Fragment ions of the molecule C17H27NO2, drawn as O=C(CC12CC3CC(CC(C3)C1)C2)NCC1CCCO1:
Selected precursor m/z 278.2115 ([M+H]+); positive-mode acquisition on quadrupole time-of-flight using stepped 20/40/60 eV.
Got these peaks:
79.054	8	C6H7+
85.065	12	C5H9O+
93.070	11	C7H9+
102.092	59	C5H12NO+
107.086	8	C8H11+
135.118	100	C10H15+
149.133	7	C11H17+
278.212	65	C17H28NO2+
